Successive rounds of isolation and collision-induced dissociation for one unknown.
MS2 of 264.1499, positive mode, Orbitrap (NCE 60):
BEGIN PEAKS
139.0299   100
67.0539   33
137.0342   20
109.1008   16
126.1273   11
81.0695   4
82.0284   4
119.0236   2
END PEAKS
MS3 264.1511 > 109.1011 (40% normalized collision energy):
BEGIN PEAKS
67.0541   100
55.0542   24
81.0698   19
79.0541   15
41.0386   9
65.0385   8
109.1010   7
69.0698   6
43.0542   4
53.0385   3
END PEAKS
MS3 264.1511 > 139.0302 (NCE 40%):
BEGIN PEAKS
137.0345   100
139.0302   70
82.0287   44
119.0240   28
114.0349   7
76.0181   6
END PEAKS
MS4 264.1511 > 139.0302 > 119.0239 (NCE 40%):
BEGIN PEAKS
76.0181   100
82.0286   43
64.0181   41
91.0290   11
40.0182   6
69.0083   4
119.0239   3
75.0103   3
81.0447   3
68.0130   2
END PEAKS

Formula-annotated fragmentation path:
C14H19FN3O+ -(C6H6FN3O)-> C8H13+
C14H19FN3O+ -(C8H15N)-> C6H4FN2O+ -(FH)-> C6H3N2O+
{"adduct": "[M+H]+", "formula": "C14H18FN3O", "name": "N-(6-fluoropyridin-3-yl)-3-azabicyclo[3.3.1]nonane-3-carboxamide", "smiles": "O=C(Nc1ccc(F)nc1)N1CC2CCCC(C2)C1"}
